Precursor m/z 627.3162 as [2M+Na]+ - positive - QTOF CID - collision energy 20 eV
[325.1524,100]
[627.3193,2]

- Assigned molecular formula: C17H22N2O3
- formula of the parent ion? C34H44N4NaO6+
- Assigned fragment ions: 325.1524 C17H22N2NaO3+
